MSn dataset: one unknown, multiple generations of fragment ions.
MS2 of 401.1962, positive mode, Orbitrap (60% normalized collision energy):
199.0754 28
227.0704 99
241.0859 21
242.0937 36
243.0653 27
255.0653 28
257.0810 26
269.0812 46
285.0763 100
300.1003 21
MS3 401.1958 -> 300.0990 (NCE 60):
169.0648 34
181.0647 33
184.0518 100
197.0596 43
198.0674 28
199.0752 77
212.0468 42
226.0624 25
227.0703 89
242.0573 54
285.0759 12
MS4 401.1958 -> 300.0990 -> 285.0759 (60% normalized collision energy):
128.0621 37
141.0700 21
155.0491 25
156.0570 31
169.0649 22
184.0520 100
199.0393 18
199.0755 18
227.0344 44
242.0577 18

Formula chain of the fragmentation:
C23H29O6+ -(C6H13O)-> C17H16O5+ -(CH3)-> C16H13O5+
Precursor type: [M+H]+
Candidate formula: C23H28O6
Metabolite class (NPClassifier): Shikimates and Phenylpropanoids > Lignans
Can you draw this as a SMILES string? COc1cc2c(c(OC)c1OC)-c1c(cc3c(c1OC)OCO3)CC(C)C(C)C2
Chemical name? Schisandrin B
